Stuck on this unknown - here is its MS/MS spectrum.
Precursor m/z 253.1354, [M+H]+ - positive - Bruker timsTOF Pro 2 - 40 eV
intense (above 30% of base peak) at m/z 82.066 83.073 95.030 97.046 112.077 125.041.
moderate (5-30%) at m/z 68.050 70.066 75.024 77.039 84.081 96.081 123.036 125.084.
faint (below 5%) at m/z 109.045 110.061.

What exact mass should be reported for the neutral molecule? 252.1274. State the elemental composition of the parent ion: C13H18FN2O2+. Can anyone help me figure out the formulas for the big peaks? 125.041 C7H6FO+, 112.077 C6H10NO+, 95.030 C6H4F+, 83.073 C5H9N+, 82.066 C5H8N+. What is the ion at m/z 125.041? C7H6FO+. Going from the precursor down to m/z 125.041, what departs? C6H12N2O. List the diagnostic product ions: 109.045 = fluorobenzyl, 70.066 = pyrrolinium (proline/pyrrolidine immonium). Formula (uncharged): C13H17FN2O2. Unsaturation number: 6. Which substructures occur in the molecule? amide; primary amine; benzene ring; pyrrolidine; aryl fluoride. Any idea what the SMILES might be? NCC1CCN(C(=O)COc2ccc(F)cc2)C1.
